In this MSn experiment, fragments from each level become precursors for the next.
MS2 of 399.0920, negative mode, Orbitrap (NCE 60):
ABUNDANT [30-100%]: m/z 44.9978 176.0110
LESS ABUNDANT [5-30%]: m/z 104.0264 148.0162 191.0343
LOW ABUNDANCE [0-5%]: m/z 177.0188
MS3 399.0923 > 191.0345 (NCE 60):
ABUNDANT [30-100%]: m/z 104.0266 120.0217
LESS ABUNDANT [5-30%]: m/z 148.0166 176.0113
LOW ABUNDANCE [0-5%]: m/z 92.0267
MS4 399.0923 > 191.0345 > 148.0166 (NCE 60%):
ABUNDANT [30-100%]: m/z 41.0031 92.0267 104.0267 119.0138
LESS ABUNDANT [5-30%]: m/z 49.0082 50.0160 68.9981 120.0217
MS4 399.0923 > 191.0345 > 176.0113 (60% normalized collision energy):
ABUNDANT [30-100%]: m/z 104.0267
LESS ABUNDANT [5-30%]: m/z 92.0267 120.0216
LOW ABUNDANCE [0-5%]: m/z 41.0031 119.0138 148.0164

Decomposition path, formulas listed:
C17H19O11- -(C7H12O7)-> C10H7O4- -(C2H3O)-> C8H4O3-
C17H19O11- -(C7H12O7)-> C10H7O4- -(CH3)-> C9H4O4-
ADDUCT	[M+HCOO]-
FORMULA	C16H18O9
SMILES	COc1cc2oc(=O)ccc2cc1OC1OC(CO)C(O)C(O)C1O
NAME	Magnolioside
REPORTED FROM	Artemisia santolinifolia, Artemisia gmelinii, Artemisia chamaemelifolia, Artemisia capillaris
